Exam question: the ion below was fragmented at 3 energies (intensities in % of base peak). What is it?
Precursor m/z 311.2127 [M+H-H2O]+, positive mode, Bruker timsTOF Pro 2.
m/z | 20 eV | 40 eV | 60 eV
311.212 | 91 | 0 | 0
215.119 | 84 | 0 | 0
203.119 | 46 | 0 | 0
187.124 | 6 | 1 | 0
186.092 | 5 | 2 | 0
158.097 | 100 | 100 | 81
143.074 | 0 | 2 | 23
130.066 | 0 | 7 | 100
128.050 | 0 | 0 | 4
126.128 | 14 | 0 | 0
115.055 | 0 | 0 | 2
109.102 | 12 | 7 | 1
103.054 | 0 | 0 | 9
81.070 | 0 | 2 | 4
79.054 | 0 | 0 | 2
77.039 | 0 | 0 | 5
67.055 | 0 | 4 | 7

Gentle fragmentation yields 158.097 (C11H12N+) as the main ion, while stronger fragmentation makes 130.066 (C9H8N+) the main ion.
- Identify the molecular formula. C20H28N2O2
- Report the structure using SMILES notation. CCn1cc(CC(=O)NCC(C)(O)C2CCCC2)c2ccccc21
